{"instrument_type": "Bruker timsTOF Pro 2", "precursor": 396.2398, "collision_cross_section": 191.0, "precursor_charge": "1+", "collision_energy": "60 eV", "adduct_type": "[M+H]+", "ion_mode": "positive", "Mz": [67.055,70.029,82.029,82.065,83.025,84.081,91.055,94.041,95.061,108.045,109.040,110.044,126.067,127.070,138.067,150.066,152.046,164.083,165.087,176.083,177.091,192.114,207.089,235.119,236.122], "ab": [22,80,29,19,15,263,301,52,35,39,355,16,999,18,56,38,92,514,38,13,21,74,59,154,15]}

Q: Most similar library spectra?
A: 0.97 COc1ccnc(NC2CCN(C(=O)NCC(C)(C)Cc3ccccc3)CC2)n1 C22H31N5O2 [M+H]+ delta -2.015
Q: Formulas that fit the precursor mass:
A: C19H38FNO2S2 (-0.7 ppm), C22H29N5O2 (+1.0 ppm), C19H33N5O2S (-7.5 ppm); 36 CHNOPSFCl formulas within 10 ppm
Q: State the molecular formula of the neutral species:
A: C22H29N5O2
Q: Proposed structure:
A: c1ccc(C2(CNC(=O)N3CCC(Nc4nccc(OC)n4)CC3)CCC2)cc1
